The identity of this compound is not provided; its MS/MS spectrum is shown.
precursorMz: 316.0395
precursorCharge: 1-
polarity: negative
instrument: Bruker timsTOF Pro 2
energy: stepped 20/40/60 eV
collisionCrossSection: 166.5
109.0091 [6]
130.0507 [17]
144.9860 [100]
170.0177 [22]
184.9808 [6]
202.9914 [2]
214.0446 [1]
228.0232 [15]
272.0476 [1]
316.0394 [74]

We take [M-H]-, so the intact neutral weighs 316.0395 + 1.0073 = 317.0468 Da.
formula_candidates=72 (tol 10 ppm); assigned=C13H13ClFNO5; error=+0.5 ppm; rdbe=7
The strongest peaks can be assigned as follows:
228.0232 C10H8ClFNO2-, loss of C3H4O3
184.9808 C8H3ClFO2-, loss of C5H9NO3
170.0177 C8H6ClFN-, loss of C5H6O5
144.9860 C6H3ClFO-, loss of C7H9NO4
130.0507 C5H8NO3-, loss of C8H4ClFO2
Here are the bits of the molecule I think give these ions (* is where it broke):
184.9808 *C(=O)COc1ccc(F)c(Cl)c1
144.9860 *Oc1ccc(F)c(Cl)c1
130.0507 *N1CCOC(C(=O)O)C1
Formula C13H13ClFNO5 - structure C1CN(C(=O)COc2ccc(F)c(Cl)c2)CC(C(=O)O)O1.
Similar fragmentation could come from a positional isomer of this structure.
